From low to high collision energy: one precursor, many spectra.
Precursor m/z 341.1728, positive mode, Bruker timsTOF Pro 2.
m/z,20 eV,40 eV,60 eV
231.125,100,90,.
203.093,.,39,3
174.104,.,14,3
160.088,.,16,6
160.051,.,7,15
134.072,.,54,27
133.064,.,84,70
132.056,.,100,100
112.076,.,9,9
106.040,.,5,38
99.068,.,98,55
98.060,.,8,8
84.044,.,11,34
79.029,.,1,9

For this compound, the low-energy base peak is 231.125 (C12H15N4O+) and the high-energy base peak is 132.056 (C7H6N3+).
Question: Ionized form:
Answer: [M+H]+
Question: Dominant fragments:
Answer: 231.125 C12H15N4O+, 203.093 C10H11N4O+, 174.104 C10H12N3+, 160.088 C9H10N3+, 160.051 C8H6N3O+, 134.072 C7H8N3+, 132.056 C7H6N3+, 106.040 C5H4N3+
Question: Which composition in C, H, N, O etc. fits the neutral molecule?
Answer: C17H20N6O2
Question: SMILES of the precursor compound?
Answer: C1(C)OCCN(Cc2cn3cccnc3n2)C1c1nc(C2CC2)no1
Question: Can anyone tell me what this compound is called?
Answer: (2R,3S)-3-(3-cyclopropyl-1,2,4-oxadiazol-5-yl)-4-({imidazo[1,2-a]pyrimidin-2-yl}methyl)-2-methylmorpholine
